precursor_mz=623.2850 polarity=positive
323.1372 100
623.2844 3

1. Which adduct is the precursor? [2M+Na]+
2. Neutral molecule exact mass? 300.1474
3. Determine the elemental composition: C17H20N2O3
4. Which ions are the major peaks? 323.1372 C17H20N2NaO3+
5. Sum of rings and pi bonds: 9
6. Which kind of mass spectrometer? Bruker timsTOF Pro 2
7. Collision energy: 20 eV
8. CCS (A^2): 242.0
